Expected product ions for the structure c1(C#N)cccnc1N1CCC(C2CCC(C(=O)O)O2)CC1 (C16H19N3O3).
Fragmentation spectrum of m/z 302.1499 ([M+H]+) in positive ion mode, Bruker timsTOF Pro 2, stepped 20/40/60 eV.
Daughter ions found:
mz,intensity
78.0348,6
91.0550,2
103.0298,11
105.0455,15
120.0562,3
132.0562,100
146.0719,8
158.0725,3
169.0765,3
256.1450,11
302.1506,98
